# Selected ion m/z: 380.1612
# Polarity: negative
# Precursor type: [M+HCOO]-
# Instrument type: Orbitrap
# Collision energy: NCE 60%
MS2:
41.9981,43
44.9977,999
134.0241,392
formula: C20H21N3O2
smiles: O=C(Nc1cccc(OCc2cn3ccccc3n2)c1)C1CCCC1
